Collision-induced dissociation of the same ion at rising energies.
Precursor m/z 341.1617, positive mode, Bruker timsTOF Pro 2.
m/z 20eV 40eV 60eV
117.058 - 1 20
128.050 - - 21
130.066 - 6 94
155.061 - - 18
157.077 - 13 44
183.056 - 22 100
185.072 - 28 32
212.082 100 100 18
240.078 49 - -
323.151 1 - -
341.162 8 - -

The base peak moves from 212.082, C12H10N3O+, at the lowest energy to 183.056, C11H7N2O+, at the highest.
adduct: [M+H]+
formula: C18H20N4O3
smiles: n1(-c2ccccc2)ncc2c1CN(CC(=O)NC1CC(CO)C1)C2=O
name: 2-{4-oxo-1-phenyl-1H,4H,5H,6H-pyrrolo[3,4-c]pyrazol-5-yl}-N-[(1s,3s)-3-(hydroxymethyl)cyclobutyl]acetamide
